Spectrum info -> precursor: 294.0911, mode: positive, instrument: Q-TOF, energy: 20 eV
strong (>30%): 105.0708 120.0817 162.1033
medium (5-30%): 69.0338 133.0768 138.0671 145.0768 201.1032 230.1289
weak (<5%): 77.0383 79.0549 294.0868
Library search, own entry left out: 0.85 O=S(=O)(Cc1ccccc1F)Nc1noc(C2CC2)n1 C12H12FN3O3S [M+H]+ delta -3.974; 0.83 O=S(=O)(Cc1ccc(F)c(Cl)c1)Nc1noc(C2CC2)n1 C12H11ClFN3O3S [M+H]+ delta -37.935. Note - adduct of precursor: [M+H]+. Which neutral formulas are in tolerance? C13H12F5NO (-0.3 ppm), C13H15N3O3S (+1.4 ppm), C12H17ClFNO4 (+2.8 ppm), C11H20NO4PS (-4.2 ppm); 43 CHNOPSFCl formulas within 10 ppm. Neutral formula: C13H15N3O3S. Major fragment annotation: 105.0708 C8H9+. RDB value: 8. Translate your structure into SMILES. C1CC1c1nc(NS(=O)(=O)Cc2cccc(C)c2)no1. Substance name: N-(5-cyclopropyl-1,2,4-oxadiazol-3-yl)-1-(3-methylphenyl)methanesulfonamide.
